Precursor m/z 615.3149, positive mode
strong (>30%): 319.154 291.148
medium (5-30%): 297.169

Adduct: [2M+Na]+
Neutral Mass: 296.1637
Formula: C17H20N4O
Groups: amide, pyridine, pyrrolidine, alkyne
Smiles: C#CCCC1(CCC(=O)N2CCCC2c2ccccn2)N=N1
Instrument: Bruker timsTOF Pro 2
Collision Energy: 20 eV
Ccs: 236.3
